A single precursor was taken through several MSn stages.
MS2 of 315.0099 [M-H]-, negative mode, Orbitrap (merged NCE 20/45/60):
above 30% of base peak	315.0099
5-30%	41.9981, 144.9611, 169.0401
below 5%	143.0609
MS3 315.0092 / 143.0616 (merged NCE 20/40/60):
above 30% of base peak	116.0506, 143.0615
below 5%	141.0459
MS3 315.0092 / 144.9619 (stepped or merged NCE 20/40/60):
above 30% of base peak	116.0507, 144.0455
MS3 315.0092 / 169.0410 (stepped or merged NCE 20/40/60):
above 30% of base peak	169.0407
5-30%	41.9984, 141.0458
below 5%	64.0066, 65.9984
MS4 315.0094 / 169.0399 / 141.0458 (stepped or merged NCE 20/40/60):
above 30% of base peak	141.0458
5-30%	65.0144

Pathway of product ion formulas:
C16H9Cl2N2O-, minus C7H2Cl2O gives C9H7N2-
C16H9Cl2N2O-, minus C10H6N2O gives C6H3Cl2-
C16H9Cl2N2O-, minus C6H4Cl2 gives C10H5N2O-, minus CO gives C9H5N2-
{"formula": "C16H10Cl2N2O", "smiles": "O=C(Nc1cnc2ccccc2c1)c1ccc(Cl)c(Cl)c1"}
